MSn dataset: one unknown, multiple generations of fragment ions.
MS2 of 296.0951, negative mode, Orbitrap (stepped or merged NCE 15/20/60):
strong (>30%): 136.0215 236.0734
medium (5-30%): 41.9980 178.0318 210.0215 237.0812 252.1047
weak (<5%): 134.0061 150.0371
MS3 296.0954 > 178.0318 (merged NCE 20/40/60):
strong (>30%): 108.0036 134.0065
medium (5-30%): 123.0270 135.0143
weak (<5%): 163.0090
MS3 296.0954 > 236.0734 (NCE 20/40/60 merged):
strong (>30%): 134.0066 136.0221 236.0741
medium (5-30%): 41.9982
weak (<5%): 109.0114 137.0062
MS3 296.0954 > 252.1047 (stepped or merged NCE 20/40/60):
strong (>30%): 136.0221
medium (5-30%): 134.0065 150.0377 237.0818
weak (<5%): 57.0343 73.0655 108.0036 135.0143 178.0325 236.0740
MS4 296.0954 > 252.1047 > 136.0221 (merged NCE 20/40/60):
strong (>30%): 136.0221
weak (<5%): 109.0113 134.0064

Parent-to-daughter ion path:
C14H18NO4S- -(C5H10O3)-> C9H8NOS-
C14H18NO4S- -(C2H4O2)-> C12H14NO2S-
C14H18NO4S- -(CO2)-> C13H18NO2S- -(C6H12O2)-> C7H6NS-
- Which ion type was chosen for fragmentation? [M-H]-
- Formula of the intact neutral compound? C14H19NO4S
- In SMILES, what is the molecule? CSc1ccc(C(NC(=O)OC(C)(C)C)C(=O)O)cc1
